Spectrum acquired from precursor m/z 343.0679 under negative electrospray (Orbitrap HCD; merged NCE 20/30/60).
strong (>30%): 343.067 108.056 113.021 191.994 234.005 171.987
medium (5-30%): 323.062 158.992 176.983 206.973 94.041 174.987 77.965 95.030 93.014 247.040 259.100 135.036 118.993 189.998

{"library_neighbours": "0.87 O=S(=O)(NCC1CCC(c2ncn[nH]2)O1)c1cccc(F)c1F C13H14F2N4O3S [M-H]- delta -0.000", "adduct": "[M-H]-", "formula": "C13H14F2N4O3S", "precursor_ion": "C13H13F2N4O3S-", "fragments": "323.062 C13H12FN4O3S-; 234.005 C8H6F2NO3S-; 191.994 C6H4F2NO2S-; 176.983 C6H3F2O2S-; 171.987 C6H3FNO2S-; 158.992 C6H4FO2S-; 113.021 C6H3F2-; 108.056 C5H6N3-", "neutral_losses": "FH (hydrogen fluoride) to 323.062", "name": "2,4-difluoro-N-{[(2R,5S)-5-(1H-1,2,4-triazol-5-yl)oxolan-2-yl]methyl}benzene-1-sulfonamide", "smiles": "O=S(=O)(NCC1CCC(c2ncn[nH]2)O1)c1ccc(F)cc1F"}
